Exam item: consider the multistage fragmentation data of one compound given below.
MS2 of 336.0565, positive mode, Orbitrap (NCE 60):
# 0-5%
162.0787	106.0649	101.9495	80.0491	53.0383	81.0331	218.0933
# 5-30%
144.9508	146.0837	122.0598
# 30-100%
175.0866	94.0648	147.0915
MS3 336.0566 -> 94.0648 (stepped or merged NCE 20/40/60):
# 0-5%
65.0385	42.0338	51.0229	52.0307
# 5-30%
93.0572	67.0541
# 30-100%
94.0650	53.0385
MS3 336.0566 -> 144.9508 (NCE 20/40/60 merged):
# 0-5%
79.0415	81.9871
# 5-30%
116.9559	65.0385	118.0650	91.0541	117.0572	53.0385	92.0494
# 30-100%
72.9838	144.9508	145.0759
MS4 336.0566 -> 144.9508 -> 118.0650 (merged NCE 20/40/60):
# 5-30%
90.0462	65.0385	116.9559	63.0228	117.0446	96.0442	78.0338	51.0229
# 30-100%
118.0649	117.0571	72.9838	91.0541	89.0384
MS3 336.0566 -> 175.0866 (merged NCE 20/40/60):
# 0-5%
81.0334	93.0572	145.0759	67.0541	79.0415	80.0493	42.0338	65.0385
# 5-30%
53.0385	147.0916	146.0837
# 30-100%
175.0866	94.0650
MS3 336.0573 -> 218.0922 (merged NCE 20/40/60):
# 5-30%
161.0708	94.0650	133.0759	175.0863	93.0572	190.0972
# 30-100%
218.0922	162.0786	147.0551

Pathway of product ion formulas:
C15H15ClN3O2S+ -(C9H7ClN2O2S)-> C6H8N+
C15H15ClN3O2S+ -(C10H13N3O)-> C5H2ClOS+
C15H15ClN3O2S+ -(C5H4ClNOS)-> C10H11N2O+
C15H15ClN3O2S+ -(C4H3ClS)-> C11H12N3O2+
ADDUCT	[M+H]+
FORMULA	C15H14ClN3O2S
SMILES	Cn1cc(-c2ccco2)nc1CCNC(=O)c1ccc(Cl)s1
